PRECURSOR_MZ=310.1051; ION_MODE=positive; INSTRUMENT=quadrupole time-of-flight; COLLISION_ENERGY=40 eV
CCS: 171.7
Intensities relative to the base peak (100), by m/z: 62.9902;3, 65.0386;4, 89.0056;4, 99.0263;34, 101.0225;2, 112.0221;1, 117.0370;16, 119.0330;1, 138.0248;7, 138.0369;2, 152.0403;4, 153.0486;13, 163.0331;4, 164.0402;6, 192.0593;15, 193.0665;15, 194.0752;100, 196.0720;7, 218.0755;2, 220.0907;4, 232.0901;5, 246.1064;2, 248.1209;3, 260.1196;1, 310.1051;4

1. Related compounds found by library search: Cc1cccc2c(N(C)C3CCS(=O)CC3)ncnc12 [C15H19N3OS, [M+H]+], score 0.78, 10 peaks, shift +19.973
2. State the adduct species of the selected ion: [M+H]+
3. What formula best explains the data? C14H19N3OS2
4. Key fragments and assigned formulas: 232.0901 C12H14N3S+; 220.0907 C11H14N3S+; 194.0752 C9H12N3S+; 192.0593 C9H10N3S+; 164.0402 C8H8N2S+; 117.0370 C5H9OS+; 99.0263 C5H7S+; 89.0056 C3H5OS+
5. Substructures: thiophene; pyrimidine
6. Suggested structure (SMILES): Cc1nc(N(C)C2CCS(=O)CC2)c2c(C)csc2n1
